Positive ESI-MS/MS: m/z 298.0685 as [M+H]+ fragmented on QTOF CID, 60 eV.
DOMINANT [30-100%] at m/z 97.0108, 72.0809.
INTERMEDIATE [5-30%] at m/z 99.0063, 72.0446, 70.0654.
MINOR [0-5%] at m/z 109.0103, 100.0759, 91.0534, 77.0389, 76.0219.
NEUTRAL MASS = 297.0606
CANDIDATE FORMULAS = C8H12FN3O8 (+1.3 ppm), C12H15N3O2S2 (+2.2 ppm), C10H12N5O4P (-4.9 ppm), C11H12ClN5O3 (-5.5 ppm), C14H13F2NO2S (-7.7 ppm); 52 CHNOPSFCl formulas within 10 ppm
FORMULA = C12H15N3O2S2
FRAGMENTS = 97.0108 C5H5S+, 72.0809 C4H10N+, 72.0446 C3H6NO+
SMILES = CC(Sc1nnc(Cc2cccs2)o1)C(=O)N(C)C
